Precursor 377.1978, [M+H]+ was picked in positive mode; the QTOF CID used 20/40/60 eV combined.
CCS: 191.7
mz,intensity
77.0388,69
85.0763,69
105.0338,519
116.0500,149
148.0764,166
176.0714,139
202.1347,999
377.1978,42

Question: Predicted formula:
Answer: C22H24N4O2
Question: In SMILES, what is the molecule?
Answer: CC(NC(=O)c1ccccc1)C(=O)N1CCN(Cc2ccc(C#N)cc2)CC1
